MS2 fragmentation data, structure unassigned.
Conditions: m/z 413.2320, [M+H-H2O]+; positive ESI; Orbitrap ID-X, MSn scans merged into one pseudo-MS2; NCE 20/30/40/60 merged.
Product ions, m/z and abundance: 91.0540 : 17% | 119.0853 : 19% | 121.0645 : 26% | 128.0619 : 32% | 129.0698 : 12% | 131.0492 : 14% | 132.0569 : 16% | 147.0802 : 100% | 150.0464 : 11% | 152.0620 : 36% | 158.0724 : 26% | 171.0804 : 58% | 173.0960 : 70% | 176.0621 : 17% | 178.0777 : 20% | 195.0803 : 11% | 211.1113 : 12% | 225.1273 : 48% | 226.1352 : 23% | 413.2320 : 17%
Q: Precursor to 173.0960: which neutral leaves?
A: C13H20O4
Q: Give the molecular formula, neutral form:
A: C25H34O6
Q: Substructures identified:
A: ketone, alcohol, steroid-type tetracycle
Q: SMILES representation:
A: CCCC1OC2CC3C4CCC5=CC(=O)C=CC5(C)C4C(O)CC3(C)C2(C(=O)CO)O1
Q: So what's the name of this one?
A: budesonide
